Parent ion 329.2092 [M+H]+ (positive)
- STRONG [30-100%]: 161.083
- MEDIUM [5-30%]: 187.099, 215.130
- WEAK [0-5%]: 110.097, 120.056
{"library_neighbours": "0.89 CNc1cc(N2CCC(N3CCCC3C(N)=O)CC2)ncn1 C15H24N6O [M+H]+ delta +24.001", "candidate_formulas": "C17H24N6O (+2.3 ppm), C13H29FN2O6 (+2.9 ppm), C16H29ClN4O (-3.2 ppm), C19H33ClS (+8.5 ppm), C16H31F3OS (-8.7 ppm); 25 CHNOPSFCl formulas within 10 ppm", "formula": "C17H24N6O", "smiles": "Cc1cc2c(N3CCC(N4CCCC4C(N)=O)CC3)nccn2n1", "instrument": "Bruker timsTOF Pro 2", "collision_energy": "40 eV", "ccs": "171.7"}
